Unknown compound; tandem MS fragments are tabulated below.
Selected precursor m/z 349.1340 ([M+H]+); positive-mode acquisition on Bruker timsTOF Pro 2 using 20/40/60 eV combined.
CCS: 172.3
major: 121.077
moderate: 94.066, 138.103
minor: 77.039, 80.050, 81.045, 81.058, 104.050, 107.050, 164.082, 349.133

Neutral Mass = 348.1256
Diagnostic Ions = 77.039 = phenyl
Formula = C16H20N4O3S
Rdbe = 9
Smiles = CS(=O)(=O)c1ccc(CNC(=O)NC2CCCc3cn[nH]c32)cc1
Name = 1-[(4-methanesulfonylphenyl)methyl]-3-(4,5,6,7-tetrahydro-1H-indazol-7-yl)urea
